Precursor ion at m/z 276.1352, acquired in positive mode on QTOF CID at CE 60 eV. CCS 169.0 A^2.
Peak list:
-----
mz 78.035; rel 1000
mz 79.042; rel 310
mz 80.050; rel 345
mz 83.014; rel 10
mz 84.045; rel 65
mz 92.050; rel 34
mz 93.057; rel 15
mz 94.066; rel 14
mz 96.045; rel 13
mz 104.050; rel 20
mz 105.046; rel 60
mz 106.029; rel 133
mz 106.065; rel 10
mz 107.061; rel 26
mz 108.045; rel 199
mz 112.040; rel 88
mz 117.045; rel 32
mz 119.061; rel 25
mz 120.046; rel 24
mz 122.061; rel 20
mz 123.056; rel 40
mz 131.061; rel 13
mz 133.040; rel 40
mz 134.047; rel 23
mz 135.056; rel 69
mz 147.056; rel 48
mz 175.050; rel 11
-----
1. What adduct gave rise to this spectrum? [M+H]+
2. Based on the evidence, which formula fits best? C14H17N3O3
3. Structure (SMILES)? CCCN(C(=O)c1cccnc1)C1CC(=O)N(C)C1=O
